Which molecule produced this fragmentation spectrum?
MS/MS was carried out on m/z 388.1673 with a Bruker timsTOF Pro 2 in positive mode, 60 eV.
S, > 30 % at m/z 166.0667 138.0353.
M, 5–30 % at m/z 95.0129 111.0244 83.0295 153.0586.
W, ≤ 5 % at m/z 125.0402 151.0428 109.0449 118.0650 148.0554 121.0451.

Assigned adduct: [M+H]+. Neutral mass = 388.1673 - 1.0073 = 387.1600 Da.
Elemental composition C20H22FN3O4 (+1.5 ppm, RDBE 11), picked from 96 formulas within 10 ppm.
Main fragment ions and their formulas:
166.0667 C9H9FNO+, loss of C11H14N2O3
138.0353 C7H5FNO+, loss of C13H18N2O3
111.0244 C6H4FO+, loss of C14H19N3O3
95.0129 C5H3O2+, loss of C15H20FN3O2
83.0295 C5H4F+, loss of C15H19N3O4
Matched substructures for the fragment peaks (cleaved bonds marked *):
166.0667 *CN1CCOc2cc(F)ccc21
111.0244 *Oc1cc(F)ccc1*
95.0129 *C(=O)c1ccco1
The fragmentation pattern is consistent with O=C(CN1CCOc2cc(F)ccc21)NC1CCN(C(=O)c2ccco2)CC1, formula C20H22FN3O4.
